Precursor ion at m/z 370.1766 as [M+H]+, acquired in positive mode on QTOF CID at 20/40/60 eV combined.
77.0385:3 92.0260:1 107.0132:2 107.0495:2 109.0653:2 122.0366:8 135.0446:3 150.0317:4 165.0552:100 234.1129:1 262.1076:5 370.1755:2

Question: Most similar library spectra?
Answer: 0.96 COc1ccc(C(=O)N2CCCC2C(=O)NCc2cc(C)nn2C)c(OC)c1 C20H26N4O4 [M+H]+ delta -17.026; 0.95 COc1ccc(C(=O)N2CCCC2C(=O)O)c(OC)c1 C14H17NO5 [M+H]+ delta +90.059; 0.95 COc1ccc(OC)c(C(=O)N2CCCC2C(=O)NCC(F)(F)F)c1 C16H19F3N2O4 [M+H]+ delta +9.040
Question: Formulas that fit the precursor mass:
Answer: C11H25FN7O4P (+1.0 ppm), C20H23N3O4 (+1.3 ppm), C16H19N9O2 (+8.5 ppm); 68 CHNOPSFCl formulas within 10 ppm
Question: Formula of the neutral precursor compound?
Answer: C20H23N3O4
Question: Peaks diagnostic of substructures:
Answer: 135.0446 = methylenedioxybenzyl or methoxybenzoyl; 77.0385 = phenyl
Question: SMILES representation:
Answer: COc1ccc(C(=O)N2CCCC2C(=O)NCc2cccnc2)c(OC)c1
Question: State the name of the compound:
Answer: 1-(2,4-dimethoxybenzoyl)-N-[(pyridin-3-yl)methyl]pyrrolidine-2-carboxamide
